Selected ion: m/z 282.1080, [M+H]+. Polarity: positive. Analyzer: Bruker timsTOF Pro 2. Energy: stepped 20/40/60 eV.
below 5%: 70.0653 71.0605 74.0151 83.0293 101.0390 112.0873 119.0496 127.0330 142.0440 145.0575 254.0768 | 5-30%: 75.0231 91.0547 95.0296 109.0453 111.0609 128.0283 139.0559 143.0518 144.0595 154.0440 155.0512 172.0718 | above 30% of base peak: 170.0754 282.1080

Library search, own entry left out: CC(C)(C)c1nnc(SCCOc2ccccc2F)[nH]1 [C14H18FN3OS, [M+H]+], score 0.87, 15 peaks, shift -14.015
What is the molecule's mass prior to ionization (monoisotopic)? 281.0998
Q: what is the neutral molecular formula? C13H16FN3OS
Annotated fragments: 144.0595 C5H10N3S+; 109.0453 C7H6F+; 95.0296 C6H4F+
Which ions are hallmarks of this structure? 109.0453 = fluorobenzyl
Deduced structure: C(CSc1nnc(C(C)C)[nH]1)Oc1ccc(F)cc1
Name: 3-{[2-(4-fluorophenoxy)ethyl]sulfanyl}-5-(propan-2-yl)-4H-1,2,4-triazole
